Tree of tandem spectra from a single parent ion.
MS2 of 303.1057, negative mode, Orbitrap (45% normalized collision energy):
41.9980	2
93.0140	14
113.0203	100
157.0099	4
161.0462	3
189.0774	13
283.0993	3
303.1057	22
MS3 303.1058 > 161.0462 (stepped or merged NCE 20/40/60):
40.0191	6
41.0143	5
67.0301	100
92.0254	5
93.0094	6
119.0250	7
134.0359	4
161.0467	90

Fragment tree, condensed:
C15H13F2N4O- -(C8H8F2)-> C7H5N4O-
1. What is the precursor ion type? [M-H]-
2. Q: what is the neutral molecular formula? C15H14F2N4O
3. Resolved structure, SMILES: O=C(Nc1cnc(N2CCCC2)nc1)c1cc(F)cc(F)c1
4. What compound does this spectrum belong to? 3,5-DIFLUORO-N-[2-(PYRROLIDIN-1-YL)PYRIMIDIN-5-YL]BENZAMIDE
